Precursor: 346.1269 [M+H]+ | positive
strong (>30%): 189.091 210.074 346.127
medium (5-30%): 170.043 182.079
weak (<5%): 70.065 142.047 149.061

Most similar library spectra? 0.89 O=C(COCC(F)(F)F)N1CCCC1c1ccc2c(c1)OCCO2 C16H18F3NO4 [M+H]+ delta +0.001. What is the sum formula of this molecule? C16H18F3NO4. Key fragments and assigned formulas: 210.074 C8H11F3NO2+, 189.091 C12H13O2+, 182.079 C7H11F3NO+, 170.043 C5H7F3NO2+, 70.065 C4H8N+. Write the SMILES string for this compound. O=C(COCC(F)(F)F)N1CCCC1c1cccc2c1OCCO2. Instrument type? Bruker timsTOF Pro 2. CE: 20 eV. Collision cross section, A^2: 169.3.
